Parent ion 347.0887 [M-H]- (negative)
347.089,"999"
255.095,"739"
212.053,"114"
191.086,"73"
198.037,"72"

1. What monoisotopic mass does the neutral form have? 348.0955
2. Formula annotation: C14H18F2N2O4S
3. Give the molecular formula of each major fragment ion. 255.095 C12H13F2N2O2-, 212.053 C10H8F2NO2-, 198.037 C9H6F2NO2-, 191.086 C7H15N2O2S-
4. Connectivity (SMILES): C(C)S(=O)(=O)N1CCN(C(=O)c2cc(F)cc(F)c2O)C(C)C1
5. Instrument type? Bruker timsTOF Pro 2
6. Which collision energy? 20 eV
7. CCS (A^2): 174.5
